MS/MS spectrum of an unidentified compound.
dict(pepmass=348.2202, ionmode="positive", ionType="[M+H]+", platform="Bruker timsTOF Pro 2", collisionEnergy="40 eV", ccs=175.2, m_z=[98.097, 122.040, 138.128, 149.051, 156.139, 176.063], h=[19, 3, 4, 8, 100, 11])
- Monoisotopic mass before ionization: 347.2121
- Composition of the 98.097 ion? C6H12N+
- Formula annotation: C18H26FN5O
- Any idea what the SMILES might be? CC(O)CN1CCC(CNCc2ccc(-n3cncn3)c(F)c2)CC1
